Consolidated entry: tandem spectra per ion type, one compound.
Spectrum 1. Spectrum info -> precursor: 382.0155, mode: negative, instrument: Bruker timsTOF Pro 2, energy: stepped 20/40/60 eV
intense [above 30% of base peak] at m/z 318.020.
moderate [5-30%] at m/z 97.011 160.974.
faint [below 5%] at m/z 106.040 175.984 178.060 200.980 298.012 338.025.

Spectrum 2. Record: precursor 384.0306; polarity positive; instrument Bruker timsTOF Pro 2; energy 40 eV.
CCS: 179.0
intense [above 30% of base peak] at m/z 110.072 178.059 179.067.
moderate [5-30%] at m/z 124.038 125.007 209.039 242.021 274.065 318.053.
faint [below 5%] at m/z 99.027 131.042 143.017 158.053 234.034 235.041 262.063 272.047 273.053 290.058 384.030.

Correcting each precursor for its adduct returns 383.0228 from 382.0155 as [M-H]-, 383.0233 from 384.0306 as [M+H]+.
FORMULA: C12H12F3N3O4S2
FRAGMENTS: from the [M+H]+ precursor, 178.059 C6H7F3N3+
SMILES: Cc1cc(S(=O)(=O)Nc2cc(C)n(CC(F)(F)F)n2)sc1C(=O)O
NAME: 3-methyl-5-{[5-methyl-1-(2,2,2-trifluoroethyl)-1H-pyrazol-3-yl]sulfamoyl}thiophene-2-carboxylic acid
